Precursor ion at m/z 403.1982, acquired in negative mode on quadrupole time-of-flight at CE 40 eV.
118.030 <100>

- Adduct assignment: [M+HCOO]-
- Formulas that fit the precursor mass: C17H28F2N4S (-0.8 ppm), C15H31FO8 (-0.8 ppm), C19H26N4O3 (-1.4 ppm), C14H29F3N4OS (-4.0 ppm), C15H22N10O (+6.1 ppm); 48 CHNOPSFCl formulas within 10 ppm
- Best-fit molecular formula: C19H26N4O3
- Identify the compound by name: N-[2-(4-cyanophenoxy)ethyl]-4-(2,2-dimethylpropanoyl)piperazine-1-carboxamide
- Can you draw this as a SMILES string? CC(C)(C)C(=O)N1CCN(C(=O)NCCOc2ccc(C#N)cc2)CC1
